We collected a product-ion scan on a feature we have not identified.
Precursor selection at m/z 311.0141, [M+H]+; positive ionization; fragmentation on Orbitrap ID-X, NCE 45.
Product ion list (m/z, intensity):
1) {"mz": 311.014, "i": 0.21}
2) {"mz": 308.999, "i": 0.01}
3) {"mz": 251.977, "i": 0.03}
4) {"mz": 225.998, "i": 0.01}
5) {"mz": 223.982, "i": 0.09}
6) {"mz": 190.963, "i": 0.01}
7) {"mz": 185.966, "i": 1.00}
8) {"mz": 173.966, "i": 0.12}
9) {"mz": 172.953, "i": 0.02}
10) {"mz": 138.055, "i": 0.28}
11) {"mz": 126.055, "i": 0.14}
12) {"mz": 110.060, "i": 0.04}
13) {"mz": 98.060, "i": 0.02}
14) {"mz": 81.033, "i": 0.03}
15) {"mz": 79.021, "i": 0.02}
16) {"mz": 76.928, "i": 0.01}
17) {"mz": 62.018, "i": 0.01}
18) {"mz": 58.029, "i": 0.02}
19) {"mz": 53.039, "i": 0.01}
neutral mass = 310.0065
fragments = 185.966 C5H5BrN3+, 138.055 C7H8NO2+, 126.055 C6H8NO2+
formula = C11H11BrN4O2
groups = imide; pyrrolidine; pyrimidine; aryl bromide
smiles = CN1C(=O)C2CN(c3ncc(Br)cn3)CC2C1=O
